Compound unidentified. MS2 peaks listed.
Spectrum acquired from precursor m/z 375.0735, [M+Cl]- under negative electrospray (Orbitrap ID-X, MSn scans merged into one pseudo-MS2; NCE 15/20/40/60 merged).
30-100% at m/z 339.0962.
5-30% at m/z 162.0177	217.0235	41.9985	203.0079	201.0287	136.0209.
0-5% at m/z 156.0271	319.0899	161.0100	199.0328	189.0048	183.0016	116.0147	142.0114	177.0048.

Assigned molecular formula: C16H15F3N2O3
Functional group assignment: amide, alcohol, benzene ring, pyridine, trifluoromethyl
Translate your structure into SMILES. CC(O)(CNC(=O)c1c[nH]c(=O)c(C(F)(F)F)c1)c1ccccc1
